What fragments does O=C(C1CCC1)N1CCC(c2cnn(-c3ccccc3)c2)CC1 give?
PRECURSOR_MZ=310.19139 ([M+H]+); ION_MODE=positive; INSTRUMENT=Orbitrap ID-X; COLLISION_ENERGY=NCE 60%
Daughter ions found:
minor (<5%): m/z 42.03375 [C2H4N+]; 67.05403 [C5H7+]; 82.06492 [C5H8N+]; 138.09135 [C8H12NO+]
intermediate (5-30%): m/z 55.01771 [C3H3O+]; 58.06498 [C3H8N+]; 145.07596 [C9H9N2+]; 171.09183 [C11H11N2+]; 228.14977 [C14H18N3+]
dominant (>30%): m/z 55.05408 [C4H7+]; 56.04932 [C3H6N+]; 84.08057 [C5H10N+]
